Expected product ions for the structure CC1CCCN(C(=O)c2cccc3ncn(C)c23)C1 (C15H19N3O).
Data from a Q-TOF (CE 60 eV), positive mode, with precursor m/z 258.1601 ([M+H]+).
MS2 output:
mz,intensity,formula
77.0385,7,C6H5+
90.0341,12,C6H4N+
92.0495,13,C6H6N+
104.0497,19,
116.0501,4,C8H6N+
117.0459,6,C7H5N2+
118.0527,8,C7H6N2+
131.0609,100,C8H7N2+
133.0754,9,C8H9N2+
144.0561,4,C8H6N3+
145.0763,4,
